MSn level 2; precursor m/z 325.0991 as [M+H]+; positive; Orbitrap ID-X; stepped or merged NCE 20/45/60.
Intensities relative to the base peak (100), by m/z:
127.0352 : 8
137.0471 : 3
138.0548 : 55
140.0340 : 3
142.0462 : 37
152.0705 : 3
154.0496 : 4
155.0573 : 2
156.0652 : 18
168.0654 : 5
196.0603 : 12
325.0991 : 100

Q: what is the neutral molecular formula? C15H14F2N2O4
Q: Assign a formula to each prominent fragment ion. 196.0603 C9H10NO4+, 168.0654 C8H10NO3+, 156.0652 C7H10NO3+, 154.0496 C7H8NO3+, 142.0462 C7H6F2N+, 140.0340 C6H6NO3+, 138.0548 C7H8NO2+
Structure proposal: COc1cn(CC(=O)Nc2ccc(F)cc2F)c(CO)cc1=O
